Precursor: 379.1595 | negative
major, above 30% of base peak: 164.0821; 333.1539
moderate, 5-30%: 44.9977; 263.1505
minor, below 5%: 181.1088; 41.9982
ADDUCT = [M+HCOO]-
NEUTRAL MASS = 334.1617
FORMULA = C14H21F3N4O2
FRAGMENTS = 333.1539 C14H20F3N4O2-, 263.1505 C13H19N4O2-, 164.0821 C8H10N3O-
SMILES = Cc1cc(CC(C)NC(=O)N2CCC(O)(C(F)(F)F)CC2)n[nH]1
INSTRUMENT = Orbitrap ID-X
COLLISION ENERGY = NCE 20%
